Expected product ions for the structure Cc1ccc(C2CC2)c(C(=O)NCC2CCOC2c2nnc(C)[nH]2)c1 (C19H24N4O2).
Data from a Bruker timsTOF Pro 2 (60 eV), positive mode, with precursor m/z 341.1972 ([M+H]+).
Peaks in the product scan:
m/z	intensità	assegnazione
91.055	999	C7H7+
103.054	59	C8H7+
105.070	89	C8H9+
115.055	464	C9H7+
116.062	751	C9H8+
128.062	99	C10H8+
129.070	262	C10H9+
131.086	568	C10H11+
